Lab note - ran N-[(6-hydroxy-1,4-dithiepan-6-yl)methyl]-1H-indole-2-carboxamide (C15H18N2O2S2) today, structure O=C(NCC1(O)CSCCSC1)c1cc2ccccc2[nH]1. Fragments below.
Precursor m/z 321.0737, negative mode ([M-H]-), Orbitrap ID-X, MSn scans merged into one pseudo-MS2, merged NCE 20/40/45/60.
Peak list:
[
58.995 0.16
116.051 0.64
185.072 0.23
197.072 0.55
209.072 0.48
215.082 0.44
261.069 0.17
321.073 1.00
]
